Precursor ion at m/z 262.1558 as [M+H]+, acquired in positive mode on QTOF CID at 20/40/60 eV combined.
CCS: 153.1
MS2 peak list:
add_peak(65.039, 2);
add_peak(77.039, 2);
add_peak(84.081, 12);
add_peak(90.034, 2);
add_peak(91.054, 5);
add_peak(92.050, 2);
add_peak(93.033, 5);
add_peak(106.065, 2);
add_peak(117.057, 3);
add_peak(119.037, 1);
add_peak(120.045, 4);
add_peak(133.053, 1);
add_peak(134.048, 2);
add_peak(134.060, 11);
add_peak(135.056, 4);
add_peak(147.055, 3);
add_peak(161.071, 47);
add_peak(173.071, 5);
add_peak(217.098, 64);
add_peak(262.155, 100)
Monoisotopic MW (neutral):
261.1477
Precursor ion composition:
C14H20N3O2+
Major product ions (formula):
217.098 C12H13N2O2+; 161.071 C9H9N2O+; 84.081 C5H10N+
The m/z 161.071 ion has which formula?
C9H9N2O+
Name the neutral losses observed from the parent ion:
C2H7N (dimethylamine or ethylamine) to 217.098
Structurally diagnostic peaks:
77.039 = phenyl
Molecular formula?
C14H19N3O2
Compute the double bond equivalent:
7
Detected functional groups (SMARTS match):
tertiary amine; aniline nitrogen; benzene ring; morpholine
Top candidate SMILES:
CN(C)CC1CN(c2nc3ccccc3o2)CCO1
